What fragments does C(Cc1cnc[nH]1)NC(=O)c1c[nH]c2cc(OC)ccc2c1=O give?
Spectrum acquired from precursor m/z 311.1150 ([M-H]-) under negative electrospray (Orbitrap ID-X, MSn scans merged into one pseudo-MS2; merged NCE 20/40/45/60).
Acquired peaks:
+++ [30-100%] at m/z 131.0376 [C8H5NO-]; 159.0325 [C9H5NO2-]; 174.0559 [C10H8NO2-]; 186.0194 [C10H4NO3-]; 202.0382 [C10H6N2O3-]; 217.0615 [C11H9N2O3-]; 296.0914 [C15H12N4O3-].
++ [5-30%] at m/z 65.9985; 80.0379 [C4H4N2-]; 110.0723 [C5H8N3-]; 148.0404; 156.0329 [C9H4N2O-]; 160.0403 [C9H6NO2-]; 184.0276 [C10H4N2O2-]; 311.1148 [C16H15N4O3-].
